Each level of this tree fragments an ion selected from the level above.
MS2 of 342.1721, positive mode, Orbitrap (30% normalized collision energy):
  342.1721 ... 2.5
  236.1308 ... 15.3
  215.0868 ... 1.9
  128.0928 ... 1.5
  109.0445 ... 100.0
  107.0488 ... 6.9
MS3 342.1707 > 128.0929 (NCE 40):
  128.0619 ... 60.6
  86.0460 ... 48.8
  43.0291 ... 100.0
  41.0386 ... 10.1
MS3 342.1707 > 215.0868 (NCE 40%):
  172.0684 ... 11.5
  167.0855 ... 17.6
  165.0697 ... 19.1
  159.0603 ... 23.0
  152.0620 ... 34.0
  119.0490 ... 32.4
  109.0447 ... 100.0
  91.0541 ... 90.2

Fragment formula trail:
C18H21FN5O+ -(C14H11FO)-> C4H10N5+
C18H21FN5O+ -(C4H9N5)-> C14H12FO+
adduct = [M+H]+
formula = C18H20FN5O
smiles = n1nnc(NCc2ccccc2OCc2ccc(F)cc2)n1CCC
name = N-{2-[(4-fluorobenzyl)oxy]benzyl}-1-propyl-1H-tetrazol-5-amine
